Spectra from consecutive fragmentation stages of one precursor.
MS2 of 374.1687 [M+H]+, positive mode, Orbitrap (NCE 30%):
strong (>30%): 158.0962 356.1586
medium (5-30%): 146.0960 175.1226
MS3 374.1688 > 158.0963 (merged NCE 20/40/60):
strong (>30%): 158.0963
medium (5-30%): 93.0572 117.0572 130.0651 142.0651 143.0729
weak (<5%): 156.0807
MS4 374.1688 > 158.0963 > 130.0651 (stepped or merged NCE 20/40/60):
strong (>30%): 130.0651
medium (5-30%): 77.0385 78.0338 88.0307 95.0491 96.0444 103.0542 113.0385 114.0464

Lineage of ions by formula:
C17H23F3N3O3+ -(C6H11F3N2O3)-> C11H12N+ -(C2H4)-> C9H8N+
1. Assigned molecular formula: C17H22F3N3O3
2. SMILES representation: CC(C)(NC(=O)C(F)(F)F)C(=O)N1CCC(O)(Cc2ccccn2)CC1
